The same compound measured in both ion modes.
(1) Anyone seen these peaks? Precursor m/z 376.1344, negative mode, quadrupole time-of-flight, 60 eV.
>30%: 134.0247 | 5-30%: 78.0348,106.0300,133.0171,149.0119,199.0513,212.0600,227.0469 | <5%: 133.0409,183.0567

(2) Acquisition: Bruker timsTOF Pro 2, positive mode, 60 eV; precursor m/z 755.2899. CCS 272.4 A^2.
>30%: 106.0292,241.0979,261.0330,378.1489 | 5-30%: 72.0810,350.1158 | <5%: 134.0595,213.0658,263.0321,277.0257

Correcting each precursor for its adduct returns 377.1417 from 376.1344 as [M-H]-; 377.1413 from 755.2899 as [2M+H]+.
- Which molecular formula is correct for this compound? C18H23N3O4S
- Can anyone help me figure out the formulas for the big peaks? from the [2M+H]+ precursor, 261.0330 C12H9N2O3S+; 241.0979 C14H13N2O2+; 213.0658 C12H9N2O2+; 106.0292 C6H4NO+; 72.0810 C4H10N+
- Translate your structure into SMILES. CCOc1ccc(NC(=O)c2cccnc2)cc1S(=O)(=O)N(CC)CC
- What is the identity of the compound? N-[3-(diethylsulfamoyl)-4-ethoxyphenyl]pyridine-3-carboxamide
